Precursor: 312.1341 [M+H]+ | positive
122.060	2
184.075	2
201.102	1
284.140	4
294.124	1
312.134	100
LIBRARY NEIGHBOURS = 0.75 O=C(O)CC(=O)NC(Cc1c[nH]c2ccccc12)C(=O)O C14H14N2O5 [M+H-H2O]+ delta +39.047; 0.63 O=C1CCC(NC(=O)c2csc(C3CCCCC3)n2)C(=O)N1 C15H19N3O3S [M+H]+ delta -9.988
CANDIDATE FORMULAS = C17H17N3O3 (-0.5 ppm), C12H18ClN7O (+2.2 ppm), C10H14FN9O2 (+4.4 ppm); 18 CHNOPSFCl formulas within 5 ppm
FORMULA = C17H17N3O3
SMILES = Cc1ccc2nc(C)cc(C(=O)NC3CCC(=O)NC3=O)c2c1
INSTRUMENT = Orbitrap ID-X
COLLISION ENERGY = NCE 20
